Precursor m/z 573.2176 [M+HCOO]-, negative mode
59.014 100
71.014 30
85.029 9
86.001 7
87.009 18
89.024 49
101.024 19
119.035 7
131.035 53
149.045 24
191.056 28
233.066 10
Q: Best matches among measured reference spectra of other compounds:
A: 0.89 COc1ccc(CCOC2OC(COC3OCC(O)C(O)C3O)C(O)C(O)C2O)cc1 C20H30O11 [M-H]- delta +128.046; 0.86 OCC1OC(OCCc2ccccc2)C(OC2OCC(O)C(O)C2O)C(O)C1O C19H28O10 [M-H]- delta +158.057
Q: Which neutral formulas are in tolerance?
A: C25H36O12 (-2.4 ppm), C16H39Cl2FN8O4S (+3.4 ppm), C21H37N8O2PS2 (-4.6 ppm), C30H37FO3S2 (+4.9 ppm); 197 CHNOPSFCl formulas within 5 ppm
Q: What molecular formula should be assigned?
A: C25H36O12
Q: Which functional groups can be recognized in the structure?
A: alcohol; glycoside; alkyne
Q: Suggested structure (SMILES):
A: OCC=CC#CC#CC=CCCC(CCO)OC1OC(CO)C(O)C(O)C1OC1OCC(O)C(O)C1O
Q: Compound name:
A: Coreoside b
Q: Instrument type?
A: Orbitrap ID-X, MSn scans merged into one pseudo-MS2
Q: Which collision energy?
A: NCE 15/20/40/60 merged
